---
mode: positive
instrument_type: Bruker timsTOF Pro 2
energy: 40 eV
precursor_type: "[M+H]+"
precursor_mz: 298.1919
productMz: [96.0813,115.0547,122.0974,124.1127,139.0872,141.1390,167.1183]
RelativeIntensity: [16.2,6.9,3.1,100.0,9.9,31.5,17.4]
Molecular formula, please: C18H23N3O. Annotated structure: C1CCN2CCC(NC(=O)NCC#Cc3ccccc3)C2C1.
